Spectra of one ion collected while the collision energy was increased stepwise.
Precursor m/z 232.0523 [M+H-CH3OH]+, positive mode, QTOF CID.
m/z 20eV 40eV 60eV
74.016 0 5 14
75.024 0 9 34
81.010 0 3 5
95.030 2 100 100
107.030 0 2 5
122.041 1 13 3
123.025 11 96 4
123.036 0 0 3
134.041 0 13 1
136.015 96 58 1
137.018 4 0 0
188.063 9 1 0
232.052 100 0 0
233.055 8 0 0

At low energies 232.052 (C11H7FN3O2+) dominates the spectrum; 95.030 (C6H4F+) does so at high energies.
FRAGMENTS: 136.015 C5H2N3O2+; 123.025 C7H4FO+; 122.041 C7H5FN+; 95.030 C6H4F+
FORMULA: C12H10FN3O3
SMILES: COC(=O)c1n[nH]cc1NC(=O)c1cccc(F)c1
